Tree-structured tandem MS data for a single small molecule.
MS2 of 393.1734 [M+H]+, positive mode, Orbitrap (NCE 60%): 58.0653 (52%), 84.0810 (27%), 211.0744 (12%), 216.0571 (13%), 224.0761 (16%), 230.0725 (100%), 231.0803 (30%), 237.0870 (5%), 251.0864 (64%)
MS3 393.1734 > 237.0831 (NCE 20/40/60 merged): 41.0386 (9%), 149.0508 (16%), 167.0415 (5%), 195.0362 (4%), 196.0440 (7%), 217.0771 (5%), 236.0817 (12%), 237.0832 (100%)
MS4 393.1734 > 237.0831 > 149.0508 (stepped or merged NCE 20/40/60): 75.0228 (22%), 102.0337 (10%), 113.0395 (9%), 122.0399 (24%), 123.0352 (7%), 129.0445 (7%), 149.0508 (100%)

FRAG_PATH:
C19H23F2N4O3+ -(C7H12N2O2)-> C12H11F2N2O+
Give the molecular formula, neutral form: C19H22F2N4O3. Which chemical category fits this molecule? Organoheterocyclic compounds > Quinolines and derivatives > Quinoline carboxylic acids. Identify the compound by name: sparfloxacin. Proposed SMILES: CC1CN(c2c(F)c(N)c3c(=O)c(C(=O)O)cn(C4CC4)c3c2F)CC(C)N1.
